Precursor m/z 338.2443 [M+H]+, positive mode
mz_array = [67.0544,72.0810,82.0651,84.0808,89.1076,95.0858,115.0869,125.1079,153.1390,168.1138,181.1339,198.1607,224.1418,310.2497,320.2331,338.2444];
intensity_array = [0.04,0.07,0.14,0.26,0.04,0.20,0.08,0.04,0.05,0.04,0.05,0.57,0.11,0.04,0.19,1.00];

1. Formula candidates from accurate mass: C18H31N3O3 (+1.4 ppm), C16H28FN7 (-5.9 ppm), C18H34ClF2N (+6.6 ppm), C13H29F2N7O (-9.3 ppm), C14H27N9O (+9.4 ppm); 16 CHNOPSFCl formulas within 10 ppm
2. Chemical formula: C18H31N3O3
3. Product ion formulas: 320.2331 C18H30N3O2+, 198.1607 C10H20N3O+, 153.1390 C9H17N2+, 115.0869 C5H11N2O+, 95.0858 C7H11+, 84.0808 C5H10N+, 82.0651 C5H8N+, 72.0810 C4H10N+
4. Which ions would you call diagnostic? 84.0808 = tetrahydropyridinium (piperidine type)
5. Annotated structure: CN1CCN(C2CCN(C(=O)C(O)C3CCCCC3)CC2)C(=O)C1
6. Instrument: Bruker timsTOF Pro 2
7. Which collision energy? 20/40/60 eV combined
8. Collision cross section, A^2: 179.7
